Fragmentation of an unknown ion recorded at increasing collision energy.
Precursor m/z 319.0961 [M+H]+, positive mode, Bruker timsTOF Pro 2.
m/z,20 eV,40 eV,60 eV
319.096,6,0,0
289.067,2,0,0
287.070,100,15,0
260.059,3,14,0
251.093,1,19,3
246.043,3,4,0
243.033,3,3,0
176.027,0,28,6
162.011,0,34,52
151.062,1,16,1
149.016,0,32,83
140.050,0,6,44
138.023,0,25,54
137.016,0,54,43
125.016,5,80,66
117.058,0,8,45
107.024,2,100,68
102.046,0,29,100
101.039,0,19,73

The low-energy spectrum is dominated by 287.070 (C14H12ClN4O+), the high-energy spectrum by 102.046 (C8H6+).
Question: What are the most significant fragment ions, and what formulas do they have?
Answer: 287.070 C14H12ClN4O+, 251.093 C14H11N4O+, 151.062 C6H7N4O+, 149.016 C9H6Cl+, 138.023 C8H7Cl+, 137.016 C8H6Cl+, 125.016 C7H6Cl+, 117.058 C8H7N+
Question: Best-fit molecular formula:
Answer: C15H15ClN4O2
Question: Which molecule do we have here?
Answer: N-[2-(4-chlorophenyl)-2-methoxyethyl]-3-methyl-[1,2]oxazolo[5,4-d]pyrimidin-4-amine
Question: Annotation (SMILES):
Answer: COC(CNc1ncnc2onc(C)c12)c1ccc(Cl)cc1
